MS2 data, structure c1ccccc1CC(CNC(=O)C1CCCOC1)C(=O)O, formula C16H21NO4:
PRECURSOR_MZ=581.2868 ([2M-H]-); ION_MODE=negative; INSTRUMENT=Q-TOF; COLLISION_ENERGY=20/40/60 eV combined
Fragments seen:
128.0714 15 C6H10NO2-
178.0871 3 C10H12NO2-
290.1409 100 C16H20NO4-
CCS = 241.6
